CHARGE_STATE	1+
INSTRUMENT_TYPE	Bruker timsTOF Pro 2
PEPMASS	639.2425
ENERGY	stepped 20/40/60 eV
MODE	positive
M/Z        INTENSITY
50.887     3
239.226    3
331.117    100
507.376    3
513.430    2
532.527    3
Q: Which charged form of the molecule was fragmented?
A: [2M+Na]+
Q: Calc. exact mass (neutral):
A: 308.1273
Q: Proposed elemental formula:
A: C17H16N4O2
Q: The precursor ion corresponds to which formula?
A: C34H32N8NaO4+
Q: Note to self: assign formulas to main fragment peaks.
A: 331.117 C17H16N4NaO2+
